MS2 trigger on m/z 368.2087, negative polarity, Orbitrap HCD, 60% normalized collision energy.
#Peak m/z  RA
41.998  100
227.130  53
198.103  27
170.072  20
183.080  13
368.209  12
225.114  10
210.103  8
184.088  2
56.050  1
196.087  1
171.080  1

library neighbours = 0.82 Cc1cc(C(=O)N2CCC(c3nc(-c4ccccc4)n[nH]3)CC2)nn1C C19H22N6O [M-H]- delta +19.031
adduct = [M-H]-
formula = C20H27N5O2
diagnostic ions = 41.998 = cyanate
smiles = C1CC(N(C)C(=O)N2CCC(c3nc(-c4ccccc4)n[nH]3)CC2)CCO1
name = N-methyl-N-(oxan-4-yl)-4-(3-phenyl-1H-1,2,4-triazol-5-yl)piperidine-1-carboxamide
